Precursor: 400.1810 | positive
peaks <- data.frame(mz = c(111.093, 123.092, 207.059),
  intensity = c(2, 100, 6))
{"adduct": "[M+H]+", "formula": "C20H25N5O2S", "fragments": "207.059 C10H11N2OS+; 123.092 C7H11N2+", "smiles": "Cc1nn(C)c(C)c1CNC(=O)CCn1cnc2sc3c(c2c1=O)CCCC3", "instrument": "Bruker timsTOF Pro 2", "collision_energy": "60 eV", "ccs": "182.0"}
